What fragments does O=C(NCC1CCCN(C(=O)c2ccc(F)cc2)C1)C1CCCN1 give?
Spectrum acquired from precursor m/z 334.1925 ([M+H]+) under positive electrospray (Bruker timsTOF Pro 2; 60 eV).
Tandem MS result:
123.025  100
95.030  33
70.066  18
75.023  2
Ion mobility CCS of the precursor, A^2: 176.2
